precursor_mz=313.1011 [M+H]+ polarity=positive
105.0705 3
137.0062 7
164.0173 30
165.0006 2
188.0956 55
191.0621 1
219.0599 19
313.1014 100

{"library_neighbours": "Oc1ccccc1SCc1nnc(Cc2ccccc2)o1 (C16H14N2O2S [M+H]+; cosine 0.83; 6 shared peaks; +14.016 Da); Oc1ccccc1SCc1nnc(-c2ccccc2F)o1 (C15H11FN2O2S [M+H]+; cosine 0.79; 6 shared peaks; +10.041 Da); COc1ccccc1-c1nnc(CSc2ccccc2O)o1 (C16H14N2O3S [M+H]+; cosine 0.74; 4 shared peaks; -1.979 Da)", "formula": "C17H16N2O2S", "fragments": "219.0599 C11H11N2OS+, 188.0956 C11H12N2O+, 137.0062 C7H5OS+, 105.0705 C8H9+", "groups": "phenol, thioether, benzene ring", "smiles": "Cc1ccccc1Cc1nnc(CSc2ccccc2O)o1", "instrument": "Bruker timsTOF Pro 2", "collision_energy": "20 eV", "ccs": "168.0"}
